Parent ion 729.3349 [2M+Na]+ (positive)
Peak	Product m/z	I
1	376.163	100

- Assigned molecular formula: C20H23N3O3
- MS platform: Bruker timsTOF Pro 2
- Which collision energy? 40 eV
- CCS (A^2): 278.9
